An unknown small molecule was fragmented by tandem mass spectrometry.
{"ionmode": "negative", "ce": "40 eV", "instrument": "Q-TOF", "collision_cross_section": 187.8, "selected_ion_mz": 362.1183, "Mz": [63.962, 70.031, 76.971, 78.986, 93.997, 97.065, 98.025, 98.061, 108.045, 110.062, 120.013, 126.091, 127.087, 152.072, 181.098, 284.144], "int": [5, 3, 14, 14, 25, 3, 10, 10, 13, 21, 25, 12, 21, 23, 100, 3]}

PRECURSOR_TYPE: [M-H]-. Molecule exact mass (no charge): 363.1253. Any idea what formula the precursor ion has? C17H20N3O4S-. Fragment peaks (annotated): 181.098 C9H13N2O2-, 120.013 C3H6NO2S-, 93.997 CH4NO2S-. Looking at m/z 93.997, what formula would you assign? CH4NO2S-. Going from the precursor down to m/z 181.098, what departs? C8H7NO2S. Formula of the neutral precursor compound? C17H21N3O4S. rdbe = 9. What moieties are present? amide; sulfonamide; benzene ring; piperidine. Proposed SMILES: CS(=O)(=O)N1CCCC(C(=O)NCc2cc(-c3ccccc3)no2)C1.
